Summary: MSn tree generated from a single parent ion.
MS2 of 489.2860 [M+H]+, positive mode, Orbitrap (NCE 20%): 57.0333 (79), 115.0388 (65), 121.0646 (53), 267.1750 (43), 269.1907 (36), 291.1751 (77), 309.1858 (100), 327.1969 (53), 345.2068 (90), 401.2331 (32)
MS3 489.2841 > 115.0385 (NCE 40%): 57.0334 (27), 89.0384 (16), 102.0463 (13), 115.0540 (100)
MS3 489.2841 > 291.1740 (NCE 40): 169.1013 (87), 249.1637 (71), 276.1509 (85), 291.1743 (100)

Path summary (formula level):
C28H41O7+ -(C23H34O4)-> C5H7O3+
C28H41O7+ -(C7H18O6)-> C21H23O+
1. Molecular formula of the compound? C28H40O7
2. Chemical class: Pregnane steroids
3. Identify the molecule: Hydrocortisone buteprate
4. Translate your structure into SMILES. CCCC(=O)OC1(C(=O)COC(=O)CC)CCC2C3CCC4=CC(=O)CCC4(C)C3C(O)CC21C
